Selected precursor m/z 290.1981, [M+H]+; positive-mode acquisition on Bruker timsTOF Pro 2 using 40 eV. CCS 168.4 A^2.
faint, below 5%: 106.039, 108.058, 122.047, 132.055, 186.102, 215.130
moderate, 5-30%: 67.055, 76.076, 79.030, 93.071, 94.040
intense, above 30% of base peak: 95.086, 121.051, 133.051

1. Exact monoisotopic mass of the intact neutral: 289.1903
2. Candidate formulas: C15H23N5O (+1.9 ppm), C12H24FN5O2 (-2.0 ppm), C13H28N3O2P (-3.8 ppm), C14H28ClN3O (-4.4 ppm); 8 CHNOPSFCl formulas within 10 ppm
3. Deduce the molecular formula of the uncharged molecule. C15H23N5O
4. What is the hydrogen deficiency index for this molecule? 7
5. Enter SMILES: CN(CCO)C1(CNc2nccnc2C#N)CCCCC1
6. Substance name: 3-[({1-[(2-hydroxyethyl)(methyl)amino]cyclohexyl}methyl)amino]pyrazine-2-carbonitrile
